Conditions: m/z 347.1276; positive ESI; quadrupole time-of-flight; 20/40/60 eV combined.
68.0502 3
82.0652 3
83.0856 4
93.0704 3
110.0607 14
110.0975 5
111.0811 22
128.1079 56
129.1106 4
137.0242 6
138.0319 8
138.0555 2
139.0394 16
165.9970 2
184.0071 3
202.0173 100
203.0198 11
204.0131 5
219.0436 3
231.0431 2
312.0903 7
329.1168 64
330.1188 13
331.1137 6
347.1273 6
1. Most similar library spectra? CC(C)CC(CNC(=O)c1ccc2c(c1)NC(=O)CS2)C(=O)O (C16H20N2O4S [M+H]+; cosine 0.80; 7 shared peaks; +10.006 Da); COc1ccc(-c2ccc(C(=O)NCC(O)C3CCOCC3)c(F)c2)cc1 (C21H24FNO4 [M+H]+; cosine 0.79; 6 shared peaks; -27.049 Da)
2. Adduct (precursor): [M+H]+
3. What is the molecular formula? C14H22N2O6S
4. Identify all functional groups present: amide, alcohol, sulfonamide, furan
5. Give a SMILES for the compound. Cc1oc(C)c(S(N)(=O)=O)c1C(=O)NCCC1(O)CCCOC1
